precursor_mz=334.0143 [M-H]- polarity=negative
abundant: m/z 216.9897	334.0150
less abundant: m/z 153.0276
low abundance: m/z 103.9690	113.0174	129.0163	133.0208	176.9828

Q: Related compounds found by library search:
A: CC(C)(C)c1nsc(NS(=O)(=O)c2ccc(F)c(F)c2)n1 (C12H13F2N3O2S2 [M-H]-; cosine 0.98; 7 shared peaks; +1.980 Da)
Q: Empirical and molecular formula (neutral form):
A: C11H11F2N3O3S2
Q: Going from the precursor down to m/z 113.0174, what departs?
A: C7H5F2NO3S
Q: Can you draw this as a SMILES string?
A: C(C)(OC)c1nsc(NS(=O)(=O)c2ccc(F)c(F)c2)n1
Q: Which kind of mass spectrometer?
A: Bruker timsTOF Pro 2
Q: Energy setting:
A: 20/40/60 eV combined
Q: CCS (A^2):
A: 166.7
